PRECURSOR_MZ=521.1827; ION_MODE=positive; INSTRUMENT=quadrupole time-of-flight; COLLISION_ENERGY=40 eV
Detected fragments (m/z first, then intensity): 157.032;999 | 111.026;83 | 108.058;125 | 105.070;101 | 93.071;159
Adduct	[2M+H]+
Formula	C15H16O2S
Precursor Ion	C30H33O4S2+
Groups	sulfone; benzene ring
Name	1-methyl-2-(1-phenylethanesulfonyl)benzene
Smiles	Cc1ccccc1S(=O)(=O)C(C)c1ccccc1
